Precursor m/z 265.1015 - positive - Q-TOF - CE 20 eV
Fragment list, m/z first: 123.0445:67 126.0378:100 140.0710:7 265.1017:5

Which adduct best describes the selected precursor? [M+H]+. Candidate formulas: C13H13F5 (+1.8 ppm), C13H16N2O2S (+3.7 ppm), C11H18FO4P (+5.9 ppm), C8H17ClN6S (+6.9 ppm); 24 CHNOPSFCl formulas within 10 ppm. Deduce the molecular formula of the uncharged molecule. C13H16N2O2S. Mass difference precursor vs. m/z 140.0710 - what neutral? C6H7NS. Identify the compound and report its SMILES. Cc1coc(C)c1C(=O)NC(C)(C)c1nccs1.
